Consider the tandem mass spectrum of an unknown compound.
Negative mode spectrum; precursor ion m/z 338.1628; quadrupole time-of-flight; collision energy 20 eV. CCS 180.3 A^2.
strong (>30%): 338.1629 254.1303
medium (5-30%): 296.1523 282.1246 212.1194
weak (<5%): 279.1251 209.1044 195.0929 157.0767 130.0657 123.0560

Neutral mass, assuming [M-H]-: 338.1628 + 1.0073 = 339.1701 Da.
10 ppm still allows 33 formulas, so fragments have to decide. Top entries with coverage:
C18H21N5O2 +1.6 ppm, 100%
C13H22ClN9 +4.1 ppm, 98%
C16H20F3N5 +8.8 ppm, 100%
C18H21N5O2 or C16H20F3N5? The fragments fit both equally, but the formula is C18H21N5O2 (+1.6 ppm, RDBE 11).
Subformula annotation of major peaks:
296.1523 C16H18N5O-, loss of ketene (C2H2O)
254.1303 C15H16N3O-, loss of C3H4N2O
212.1194 C13H14N3-, loss of C5H6N2O2
130.0657 C9H8N-, loss of C9H12N4O2
123.0560 C6H7N2O-, loss of C12H13N3O
Identified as CC(=O)NC1(c2nc(C)no2)CCN(Cc2cccc3cc[nH]c23)C1 (molecular formula C18H21N5O2).
